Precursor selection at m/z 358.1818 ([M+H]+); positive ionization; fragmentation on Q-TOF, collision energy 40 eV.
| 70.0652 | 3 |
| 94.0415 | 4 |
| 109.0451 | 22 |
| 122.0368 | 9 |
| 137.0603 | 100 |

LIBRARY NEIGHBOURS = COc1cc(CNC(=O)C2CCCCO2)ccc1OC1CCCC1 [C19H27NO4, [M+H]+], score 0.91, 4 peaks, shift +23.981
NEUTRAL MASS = 357.1740
FORMULA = C21H24FNO3
DIAGNOSTIC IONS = 109.0451 = fluorobenzyl
SMILES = COc1cc(CN(C(=O)C(C)Cc2ccccc2F)C2CC2)ccc1O
